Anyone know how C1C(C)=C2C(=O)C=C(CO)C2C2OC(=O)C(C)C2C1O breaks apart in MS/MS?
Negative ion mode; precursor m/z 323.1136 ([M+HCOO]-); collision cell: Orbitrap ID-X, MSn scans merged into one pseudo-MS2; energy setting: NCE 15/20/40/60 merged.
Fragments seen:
323.112:2 277.107:39 259.096:6 241.086:4 233.117:2 226.063:2 215.107:100 213.092:3 200.084:15 199.076:14 197.097:7 187.112:7 185.097:9 171.118:2 171.081:2 169.066:4 44.998:69
